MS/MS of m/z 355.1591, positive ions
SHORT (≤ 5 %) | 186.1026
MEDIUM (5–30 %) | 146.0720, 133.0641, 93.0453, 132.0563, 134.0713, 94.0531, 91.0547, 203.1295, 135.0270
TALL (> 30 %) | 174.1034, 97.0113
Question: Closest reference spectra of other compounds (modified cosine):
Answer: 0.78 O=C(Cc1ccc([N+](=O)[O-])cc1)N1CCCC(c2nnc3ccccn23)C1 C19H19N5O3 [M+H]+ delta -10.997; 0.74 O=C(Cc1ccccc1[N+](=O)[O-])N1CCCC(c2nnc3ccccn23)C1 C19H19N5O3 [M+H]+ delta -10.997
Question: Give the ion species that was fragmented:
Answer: [M+H]+
Question: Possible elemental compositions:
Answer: C15H25ClF2N2O3 (-1.0 ppm), C19H22N4OS (+1.1 ppm), C11H18N10O4 (+1.6 ppm), C11H23FN6O4S (+9.2 ppm); 66 CHNOPSFCl formulas within 10 ppm
Question: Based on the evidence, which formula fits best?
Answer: C19H22N4OS
Question: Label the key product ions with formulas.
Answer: 174.1034 C10H12N3+; 146.0720 C8H8N3+; 133.0641 C9H9O+; 132.0563 C7H6N3+; 97.0113 C5H5S+
Question: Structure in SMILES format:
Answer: s1cccc1CCCC(=O)N1CCCC(c2nnc3ccccn23)C1
Question: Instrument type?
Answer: Bruker timsTOF Pro 2
Question: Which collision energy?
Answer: 60 eV
Question: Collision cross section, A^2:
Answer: 173.2
